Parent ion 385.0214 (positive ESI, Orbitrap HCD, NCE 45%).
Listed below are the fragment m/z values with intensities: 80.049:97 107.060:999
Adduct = [M+H]+
Formula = C15H17BrN2O3S
Fragments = 107.060 C6H7N2+; 80.049 C5H6N+
Groups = sulfonamide; benzene ring; pyridine; aryl bromide
Smiles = CCCOc1cc(S(=O)(=O)NCc2ccncc2)ccc1Br
